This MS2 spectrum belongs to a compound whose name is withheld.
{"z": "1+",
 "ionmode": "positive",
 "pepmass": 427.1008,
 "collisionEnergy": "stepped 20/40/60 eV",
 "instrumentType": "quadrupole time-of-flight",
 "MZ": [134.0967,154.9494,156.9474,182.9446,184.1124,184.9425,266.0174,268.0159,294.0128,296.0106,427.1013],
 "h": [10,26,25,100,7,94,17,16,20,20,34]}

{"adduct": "[M+H]+", "neutral_mass": "426.0943", "precursor_ion": "C22H24BrN2O2+", "fragments": "294.0128 C13H13BrNO2+, 266.0174 C12H13BrNO+, 182.9446 C7H4BrO+, 154.9494 C6H4Br+, 134.0967 C9H12N+", "formula": "C22H23BrN2O2", "rdbe": "12", "groups": "amide; benzene ring; piperidine; aryl bromide", "smiles": "O=C(Nc1ccc2c(c1)CCC2)C1CCN(C(=O)c2ccc(Br)cc2)CC1"}
